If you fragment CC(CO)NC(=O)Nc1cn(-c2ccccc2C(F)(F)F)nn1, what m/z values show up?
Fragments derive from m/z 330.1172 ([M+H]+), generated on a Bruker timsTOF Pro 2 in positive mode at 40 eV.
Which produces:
S > 30 % | 154.047, 181.058, 255.049 [C10H6F3N4O+]
M 5–30 % | 116.051, 127.036, 134.041, 152.032, 161.052, 179.042 [C9H5F2N2+], 229.070 [C9H8F3N4+]
W ≤ 5 % | 76.076 [C3H10NO+], 131.061, 132.070, 164.032, 172.038, 207.038
Ion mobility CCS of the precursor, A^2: 170.1
